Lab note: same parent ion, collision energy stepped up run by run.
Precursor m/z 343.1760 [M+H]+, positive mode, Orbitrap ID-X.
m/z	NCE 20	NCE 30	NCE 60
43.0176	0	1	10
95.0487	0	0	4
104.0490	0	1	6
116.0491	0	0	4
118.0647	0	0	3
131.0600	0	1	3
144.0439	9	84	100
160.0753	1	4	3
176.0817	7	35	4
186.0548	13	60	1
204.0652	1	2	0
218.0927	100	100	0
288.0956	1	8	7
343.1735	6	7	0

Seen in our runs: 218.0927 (C11H12N3O2+) tops the low-energy scan, 144.0439 (C9H6NO+) tops the high-energy scan.
{"fragments": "218.0927 C11H12N3O2+; 186.0548 C11H8NO2+; 176.0817 C9H10N3O+; 144.0439 C9H6NO+", "formula": "C18H22N4O3", "smiles": "Cc1onc(-c2ccccc2)c1C(=O)NNC(=O)NC1CCCCC1"}
